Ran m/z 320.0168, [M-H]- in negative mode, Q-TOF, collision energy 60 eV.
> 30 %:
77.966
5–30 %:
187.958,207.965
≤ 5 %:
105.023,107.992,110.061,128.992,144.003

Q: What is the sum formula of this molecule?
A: C12H13ClFNO4S
Q: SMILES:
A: O=C(O)C1CCC(NS(=O)(=O)c2cccc(Cl)c2F)C1
